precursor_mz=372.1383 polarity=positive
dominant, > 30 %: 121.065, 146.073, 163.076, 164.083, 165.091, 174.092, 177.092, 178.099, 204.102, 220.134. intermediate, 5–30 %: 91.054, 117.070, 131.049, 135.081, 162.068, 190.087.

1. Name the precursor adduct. [M+H]+
2. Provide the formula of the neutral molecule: C19H21N3O3S
3. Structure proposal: COc1cc2c(cc1OC)CN(C(C)c1nc(-c3cccs3)no1)CC2
4. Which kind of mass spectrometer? Bruker timsTOF Pro 2
5. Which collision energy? 60 eV
6. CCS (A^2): 193.4
